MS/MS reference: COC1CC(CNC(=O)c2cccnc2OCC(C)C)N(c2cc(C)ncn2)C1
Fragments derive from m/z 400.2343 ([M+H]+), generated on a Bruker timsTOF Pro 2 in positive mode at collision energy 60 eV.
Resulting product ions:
(122.0239, 100), (174.1029, 51), (134.0717, 44), (94.0292, 26), (206.1291, 25), (82.0658, 15), (151.0743, 11), (110.0719, 10)
